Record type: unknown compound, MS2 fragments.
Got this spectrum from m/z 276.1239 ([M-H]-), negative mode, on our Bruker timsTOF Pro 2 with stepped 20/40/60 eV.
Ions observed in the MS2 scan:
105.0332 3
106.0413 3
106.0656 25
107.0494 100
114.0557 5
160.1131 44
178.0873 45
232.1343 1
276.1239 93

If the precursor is [M-H]-, then M = 276.1239 + 1.0073 = 277.1312 Da.
formula_candidates=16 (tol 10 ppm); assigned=C15H19NO4; error=-0.8 ppm; rdbe=7
How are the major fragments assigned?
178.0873 C10H12NO2-, loss of C5H6O2
160.1131 C11H14N-, loss of C4H4O4
114.0557 C5H8NO2-, loss of C10H10O2
107.0494 C7H7O-, loss of C8H11NO3
106.0656 C7H8N-, loss of C8H10O4
Assigned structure c1(OC(C)C(=O)N2CCC(C(=O)O)C2)ccc(C)cc1; molecular formula C15H19NO4.
